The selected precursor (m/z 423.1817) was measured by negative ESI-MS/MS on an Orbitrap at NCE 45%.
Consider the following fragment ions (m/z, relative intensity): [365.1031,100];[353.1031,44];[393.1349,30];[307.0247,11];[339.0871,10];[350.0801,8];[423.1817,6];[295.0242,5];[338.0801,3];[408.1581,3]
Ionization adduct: [M-H]-. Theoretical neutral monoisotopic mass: 424.1886. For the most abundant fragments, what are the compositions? 393.1349 C23H21O6-; 353.1031 C20H17O6-; 339.0871 C19H15O6-. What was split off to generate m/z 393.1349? C2H6. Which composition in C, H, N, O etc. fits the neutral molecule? C25H28O6. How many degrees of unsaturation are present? 12. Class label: Organoheterocyclic compounds / Benzopyrans. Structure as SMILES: COc1cc2oc3cc(O)c(CC=C(C)C)c(O)c3c(=O)c2c(CC=C(C)C)c1OC. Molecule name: Cowaxanthone B. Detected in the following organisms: Garcinia cowa.
